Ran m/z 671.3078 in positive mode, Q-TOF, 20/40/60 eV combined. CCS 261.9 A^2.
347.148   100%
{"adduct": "[2M+Na]+", "formula": "C18H20N4O2", "fragments": "347.148 C18H20N4NaO2+", "rdbe": "11"}
